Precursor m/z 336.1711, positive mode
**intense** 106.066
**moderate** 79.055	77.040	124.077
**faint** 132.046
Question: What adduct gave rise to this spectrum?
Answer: [M+H]+
Question: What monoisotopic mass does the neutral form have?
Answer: 335.1634
Question: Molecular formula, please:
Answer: C20H21N3O2
Question: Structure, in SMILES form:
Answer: CCc1ccnc(C(=O)N2CCCCC2c2nc3ccccc3o2)c1
Question: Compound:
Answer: 2-[1-(4-ethylpyridine-2-carbonyl)piperidin-2-yl]-1,3-benzoxazole
Question: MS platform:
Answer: Bruker timsTOF Pro 2
Question: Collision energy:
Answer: 60 eV
Question: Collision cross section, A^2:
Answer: 182.4
